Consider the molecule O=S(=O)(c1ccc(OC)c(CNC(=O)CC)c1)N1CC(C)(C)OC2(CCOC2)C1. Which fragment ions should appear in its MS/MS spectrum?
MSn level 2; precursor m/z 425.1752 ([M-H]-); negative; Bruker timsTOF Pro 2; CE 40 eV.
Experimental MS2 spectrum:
96.9727 : 78, 122.0370 : 93 = C7H6O2-, 146.0248 : 158, 176.0738 : 110 = C7H14NO2S-, 192.1014 : 203 = C11H14NO2-, 193.9921 : 1000 = C8H4NO3S-, 220.1188 : 38, 224.0389 : 146 = C10H10NO3S-, 234.0797 : 270 = C9H16NO4S-, 256.0608 : 122, 310.1145 : 402 = C15H20NO4S-, 326.1262 : 50, 353.1149 : 129, 364.1121 : 181 = C17H20N2O5S-.
